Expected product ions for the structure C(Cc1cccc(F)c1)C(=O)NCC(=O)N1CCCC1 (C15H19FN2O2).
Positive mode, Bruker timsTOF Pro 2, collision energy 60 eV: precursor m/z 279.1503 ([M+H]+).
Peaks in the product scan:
129.1012	36
123.0607	326
121.0432	21
109.0447	284
103.0546	999
102.0465	51
97.0450	47
95.0291	27
84.0810	153
83.0286	39
77.0386	449
72.0808	730
